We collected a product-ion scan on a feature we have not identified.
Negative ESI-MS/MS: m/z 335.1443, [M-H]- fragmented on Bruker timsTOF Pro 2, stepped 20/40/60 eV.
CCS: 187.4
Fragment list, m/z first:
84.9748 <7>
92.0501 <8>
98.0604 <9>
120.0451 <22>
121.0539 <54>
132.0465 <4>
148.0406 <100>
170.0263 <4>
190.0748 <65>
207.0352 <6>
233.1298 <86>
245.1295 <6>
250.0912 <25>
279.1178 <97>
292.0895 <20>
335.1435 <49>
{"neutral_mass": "336.1508", "precursor_ion": "C17H23N2O3S-", "formula": "C17H24N2O3S", "rdbe": "7", "smiles": "CCC(=O)N1CSCC1C(=O)Nc1ccc(OC(C)C)cc1C"}
